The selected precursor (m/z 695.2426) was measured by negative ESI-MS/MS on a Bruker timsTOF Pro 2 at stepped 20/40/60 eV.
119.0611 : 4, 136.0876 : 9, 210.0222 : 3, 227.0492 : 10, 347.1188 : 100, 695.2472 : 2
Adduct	[2M-H]-
Neutral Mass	348.1256
Formula	C16H20N4O3S
Smiles	CS(=O)(=O)c1ccc(CNC(=O)NC2CCCc3cn[nH]c32)cc1
